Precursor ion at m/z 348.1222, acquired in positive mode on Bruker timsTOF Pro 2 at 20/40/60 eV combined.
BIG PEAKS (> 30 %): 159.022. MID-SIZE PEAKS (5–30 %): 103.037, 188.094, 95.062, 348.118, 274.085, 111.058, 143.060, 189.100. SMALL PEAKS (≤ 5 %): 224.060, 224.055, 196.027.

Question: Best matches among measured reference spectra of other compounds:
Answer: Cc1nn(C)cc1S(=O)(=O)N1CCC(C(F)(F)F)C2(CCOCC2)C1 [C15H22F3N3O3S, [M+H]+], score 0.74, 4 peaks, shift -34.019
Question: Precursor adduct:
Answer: [M+H]+
Question: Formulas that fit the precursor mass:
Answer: C13H21N3O6S (-0.5 ppm), C14H17N7O2S (-4.4 ppm), C10H23Cl2N5O4 (+6.4 ppm), C13H28Cl2NO3P (-10.0 ppm); 75 CHNOPSFCl formulas within 10 ppm
Question: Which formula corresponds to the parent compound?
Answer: C13H21N3O6S
Question: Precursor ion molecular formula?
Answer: C13H22N3O6S+
Question: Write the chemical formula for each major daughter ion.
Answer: 274.085 C10H16N3O4S+, 159.022 C5H7N2O2S+, 95.062 C5H7N2+
Question: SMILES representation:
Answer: CCOC(=O)C(C(=O)OCC)N(C)S(=O)(=O)c1cnn(C)c1C
